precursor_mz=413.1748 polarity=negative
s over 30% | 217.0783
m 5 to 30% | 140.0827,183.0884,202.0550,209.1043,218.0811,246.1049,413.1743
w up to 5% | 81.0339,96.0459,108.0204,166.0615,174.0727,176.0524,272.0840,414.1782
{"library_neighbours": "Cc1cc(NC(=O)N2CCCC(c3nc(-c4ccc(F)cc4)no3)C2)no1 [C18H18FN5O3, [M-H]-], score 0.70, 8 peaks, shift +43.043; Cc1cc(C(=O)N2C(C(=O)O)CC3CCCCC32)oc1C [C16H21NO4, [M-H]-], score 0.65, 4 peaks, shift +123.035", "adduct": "[M-H]-", "formula": "C20H23FN6O3", "groups": "methoxy, urea, benzene ring, piperidine, pyrazole, aryl fluoride", "smiles": "c1(-c2cccc(F)c2)noc(C2CCCN(C(=O)Nc3cnn(CCOC)c3)C2)n1", "instrument": "Bruker timsTOF Pro 2", "collision_energy": "stepped 20/40/60 eV", "ccs": "212.3"}
